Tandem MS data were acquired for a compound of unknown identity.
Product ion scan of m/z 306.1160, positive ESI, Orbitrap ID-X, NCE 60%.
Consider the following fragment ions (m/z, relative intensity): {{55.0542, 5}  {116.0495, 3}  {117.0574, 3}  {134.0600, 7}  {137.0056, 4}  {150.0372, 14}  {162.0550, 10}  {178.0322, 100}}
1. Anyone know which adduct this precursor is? [M+H]+
2. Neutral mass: 305.1086
3. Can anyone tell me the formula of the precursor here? C16H20NO3S+
4. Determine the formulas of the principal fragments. 178.0322 C9H8NOS+, 162.0550 C9H8NO2+, 134.0600 C8H8NO+, 55.0542 C4H7+
5. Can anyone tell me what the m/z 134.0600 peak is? C8H8NO+
6. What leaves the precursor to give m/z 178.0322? C7H12O2
7. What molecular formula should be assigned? C16H19NO3S
8. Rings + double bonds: 8
9. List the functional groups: phenol; benzene ring; pyridine
10. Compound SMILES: Cn1c(=O)c([S+]([O-])C2CCCCC2)c(O)c2ccccc21
